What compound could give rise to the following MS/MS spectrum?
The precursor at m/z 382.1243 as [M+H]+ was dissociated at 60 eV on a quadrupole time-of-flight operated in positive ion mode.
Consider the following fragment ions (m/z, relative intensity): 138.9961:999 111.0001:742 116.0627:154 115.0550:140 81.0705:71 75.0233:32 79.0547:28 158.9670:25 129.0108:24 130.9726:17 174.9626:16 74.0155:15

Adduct [M+H]+ -> M = 382.1243 - 1.0073 = 381.1170 Da
Mass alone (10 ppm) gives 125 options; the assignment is C19H24ClNO3S, error +1.3 ppm, RDBE 8.
What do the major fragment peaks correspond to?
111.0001 C6H4Cl+, loss of C13H21NO3S
81.0705 C6H9+, loss of C13H16ClNO3S
75.0233 C6H3+, loss of C13H22ClNO3S
Annotation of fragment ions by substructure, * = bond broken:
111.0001 *c1ccc(Cl)cc1
81.0705 *C1CCCCC1
75.0233 *c1ccc(*)cc1
The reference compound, O=C(NC1CC1C1CCCCC1)C1(S(=O)(=O)c2ccc(Cl)cc2)CC1, has the formula C19H24ClNO3S.
